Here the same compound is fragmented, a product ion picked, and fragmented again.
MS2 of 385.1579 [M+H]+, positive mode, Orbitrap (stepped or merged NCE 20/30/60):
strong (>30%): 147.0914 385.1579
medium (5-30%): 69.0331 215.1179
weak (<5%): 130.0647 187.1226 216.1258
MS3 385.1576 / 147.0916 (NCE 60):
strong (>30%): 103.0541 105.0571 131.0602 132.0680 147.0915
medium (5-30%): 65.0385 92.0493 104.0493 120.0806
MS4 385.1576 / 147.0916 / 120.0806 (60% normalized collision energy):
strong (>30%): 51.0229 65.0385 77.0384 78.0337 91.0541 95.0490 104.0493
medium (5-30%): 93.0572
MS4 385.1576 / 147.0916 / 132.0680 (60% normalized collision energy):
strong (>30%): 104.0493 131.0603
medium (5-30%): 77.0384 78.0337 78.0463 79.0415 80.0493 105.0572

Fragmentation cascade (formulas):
C21H25N2O3S+, minus C12H14O3S gives C9H11N2+, minus CHN gives C8H10N+
C21H25N2O3S+, minus C12H14O3S gives C9H11N2+, minus CH3 gives C8H8N2+
Formula: C21H24N2O3S
Smiles: Cc1ccc(S(=O)(=O)Nc2ccc3c(c2)CCCN3C(=O)C2CC2)cc1C
